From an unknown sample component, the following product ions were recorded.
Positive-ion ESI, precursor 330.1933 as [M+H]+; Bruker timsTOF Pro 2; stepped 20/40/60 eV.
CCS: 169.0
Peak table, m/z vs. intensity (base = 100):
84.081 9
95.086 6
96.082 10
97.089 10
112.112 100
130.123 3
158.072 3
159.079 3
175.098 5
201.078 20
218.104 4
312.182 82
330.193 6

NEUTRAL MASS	329.1852
PRECURSOR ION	C17H24N5O2+
FRAGMENTS	312.182 C17H22N5O+; 201.078 C10H9N4O+; 112.112 C7H14N+
NEUTRAL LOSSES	H2O (water) to 312.182
FORMULA	C17H23N5O2
RDBE	9
GROUPS	alcohol, urea, pyridine, pyrrolidine, pyrazole
SMILES	CC(C)(O)C1CCCN1C(=O)NCc1ccnc(-n2cccn2)c1
